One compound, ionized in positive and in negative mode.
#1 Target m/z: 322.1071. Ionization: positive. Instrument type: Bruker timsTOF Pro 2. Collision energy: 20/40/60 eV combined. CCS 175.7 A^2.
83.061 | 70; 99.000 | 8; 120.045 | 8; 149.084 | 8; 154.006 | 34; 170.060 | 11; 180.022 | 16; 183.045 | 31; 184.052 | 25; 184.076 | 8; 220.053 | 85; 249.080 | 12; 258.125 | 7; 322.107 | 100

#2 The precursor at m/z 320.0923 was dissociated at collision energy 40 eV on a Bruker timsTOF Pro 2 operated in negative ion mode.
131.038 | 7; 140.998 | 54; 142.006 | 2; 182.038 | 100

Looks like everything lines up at 321.0998 from 322.1071 as [M+H]+; 321.0996 from 320.0923 as [M-H]- neutral.
{"formula": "C14H16ClN5O2", "fragments": "from the [M+H]+ precursor, 184.052 C9H11ClNO+; 180.022 C9H7ClNO+; 154.006 C7H5ClNO+; 120.045 C7H6NO+; 99.000 C5H4Cl+", "smiles": "CC1CN(Cc2cn(CC(N)=O)nn2)c2cccc(Cl)c2O1", "name": "2-{4-[(8-chloro-2-methyl-3,4-dihydro-2H-1,4-benzoxazin-4-yl)methyl]-1H-1,2,3-triazol-1-yl}acetamide"}
